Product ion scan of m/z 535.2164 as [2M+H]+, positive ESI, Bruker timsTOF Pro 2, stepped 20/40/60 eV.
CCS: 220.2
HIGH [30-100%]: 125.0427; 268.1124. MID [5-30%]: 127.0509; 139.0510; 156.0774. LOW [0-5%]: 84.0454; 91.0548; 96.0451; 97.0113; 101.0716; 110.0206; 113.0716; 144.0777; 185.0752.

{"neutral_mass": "267.1041", "fragments": "156.0774 C6H10N3O2+, 139.0510 C6H7N2O2+, 127.0509 C5H7N2O2+, 125.0427 C7H9S+, 84.0454 C4H6NO+", "formula": "C12H17N3O2S", "smiles": "CCc1ccc(CNC(=O)NC2CNC(=O)C2)s1", "name": "3-[(5-ethylthiophen-2-yl)methyl]-1-(5-oxopyrrolidin-3-yl)urea"}
